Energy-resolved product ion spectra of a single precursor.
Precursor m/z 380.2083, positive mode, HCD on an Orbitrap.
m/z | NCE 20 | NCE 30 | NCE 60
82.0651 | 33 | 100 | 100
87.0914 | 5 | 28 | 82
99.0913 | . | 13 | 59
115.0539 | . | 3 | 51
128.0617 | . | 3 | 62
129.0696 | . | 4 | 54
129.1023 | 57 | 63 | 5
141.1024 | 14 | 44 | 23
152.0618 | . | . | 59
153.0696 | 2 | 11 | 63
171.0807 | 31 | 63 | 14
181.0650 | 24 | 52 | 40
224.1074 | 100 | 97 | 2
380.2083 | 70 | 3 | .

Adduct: [M+H]+
Fragments: 171.0807 C12H11O+; 153.0696 C12H9+; 152.0618 C12H8+; 141.1024 C7H13N2O+; 129.1023 C6H13N2O+; 129.0696 C10H9+; 128.0617 C10H8+; 115.0539 C9H7+
Formula: C21H25N5O2
Name: 1-[4-({1-[2-(naphthalen-1-yloxy)ethyl]-1H-1,2,3-triazol-4-yl}methyl)piperazin-1-yl]ethan-1-one
Smiles: c1(CN2CCN(C(C)=O)CC2)cn(CCOc2cccc3ccccc23)nn1
